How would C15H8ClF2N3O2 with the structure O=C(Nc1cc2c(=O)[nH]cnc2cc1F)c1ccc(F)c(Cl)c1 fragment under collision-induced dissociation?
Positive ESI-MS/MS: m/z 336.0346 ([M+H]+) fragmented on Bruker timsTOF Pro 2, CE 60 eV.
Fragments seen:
[97.0328, 7]
[108.9845, 16]
[111.0245, 5]
[124.0434, 9]
[125.0276, 5]
[126.0355, 6]
[128.9905, 100]
[137.0513, 6]
[138.0348, 5]
[152.0384, 22]
[156.9891, 76]
[164.0147, 5]
[179.0495, 10]
[180.0569, 13]
[181.0411, 8]
[218.0172, 7]
